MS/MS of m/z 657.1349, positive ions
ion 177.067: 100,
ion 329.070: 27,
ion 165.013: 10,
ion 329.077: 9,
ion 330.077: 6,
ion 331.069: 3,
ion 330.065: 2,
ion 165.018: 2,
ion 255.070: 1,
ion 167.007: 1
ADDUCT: [2M+H]+
FORMULA: C15H12N4O3S
RDBE: 12
SMILES: [O-][N+](=O)c1ccc2c(c1)N(Cc1nnc(-c3cccs3)o1)CC2
INSTRUMENT: Bruker timsTOF Pro 2
COLLISION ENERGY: 40 eV
CCS: 235.2
